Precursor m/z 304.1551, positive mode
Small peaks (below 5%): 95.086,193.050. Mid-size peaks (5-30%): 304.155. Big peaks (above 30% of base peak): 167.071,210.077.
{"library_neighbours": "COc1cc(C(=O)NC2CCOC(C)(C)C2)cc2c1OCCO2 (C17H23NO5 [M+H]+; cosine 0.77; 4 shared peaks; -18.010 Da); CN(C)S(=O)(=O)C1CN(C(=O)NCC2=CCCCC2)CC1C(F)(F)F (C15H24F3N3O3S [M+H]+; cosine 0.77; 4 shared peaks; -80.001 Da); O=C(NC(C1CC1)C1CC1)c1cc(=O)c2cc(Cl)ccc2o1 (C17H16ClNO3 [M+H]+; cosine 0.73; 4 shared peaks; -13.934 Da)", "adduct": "[M+H]+", "formula": "C17H21NO4", "fragments": "210.077 C10H12NO4+, 193.050 C10H9O4+, 167.071 C9H11O3+", "smiles": "c12c(OC)cc(C(=O)NC3(C)CC=CCC3)cc1OCCO2", "instrument": "Bruker timsTOF Pro 2", "collision_energy": "20 eV", "ccs": "173.7"}
